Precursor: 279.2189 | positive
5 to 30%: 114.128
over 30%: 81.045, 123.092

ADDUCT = [M+H]+
FORMULA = C15H26N4O
SMILES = N(Cc1ccn(C(C)C)n1)C(=O)N1CC(CC)(CC)C1
INSTRUMENT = Bruker timsTOF Pro 2
COLLISION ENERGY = 40 eV
